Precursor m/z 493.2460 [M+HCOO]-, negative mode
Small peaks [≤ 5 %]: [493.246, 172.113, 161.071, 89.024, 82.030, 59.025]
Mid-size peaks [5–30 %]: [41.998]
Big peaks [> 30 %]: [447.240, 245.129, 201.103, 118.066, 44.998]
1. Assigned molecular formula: C26H32N4O3
2. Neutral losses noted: CH2O2 (formic acid from the adduct) to 447.240
3. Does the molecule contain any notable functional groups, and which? urea, benzene ring, pyrrolidine
4. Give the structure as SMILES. c1cc(NC(=O)NC2CC2)ccc1C(C)NC(=O)N1CC(c2ccccc2)C2COCCC21
5. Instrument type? Orbitrap ID-X, MSn scans merged into one pseudo-MS2
6. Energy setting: NCE 15/20/40/60 merged
